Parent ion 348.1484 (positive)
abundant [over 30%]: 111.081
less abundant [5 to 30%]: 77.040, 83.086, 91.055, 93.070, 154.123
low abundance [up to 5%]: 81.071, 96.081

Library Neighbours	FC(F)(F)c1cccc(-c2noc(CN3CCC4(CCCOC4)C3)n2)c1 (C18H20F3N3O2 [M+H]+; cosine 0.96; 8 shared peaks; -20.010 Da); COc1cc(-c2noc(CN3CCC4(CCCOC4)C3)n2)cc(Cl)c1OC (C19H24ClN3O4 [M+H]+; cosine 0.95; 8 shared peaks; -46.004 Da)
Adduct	[M+H]+
Neutral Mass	347.1401
Formula	C18H22ClN3O2
Smiles	Clc1ccc(-c2noc(CCN3CCC4(CCCOC4)C3)n2)cc1
Instrument	Bruker timsTOF Pro 2
Collision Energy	60 eV
Ccs	184.7
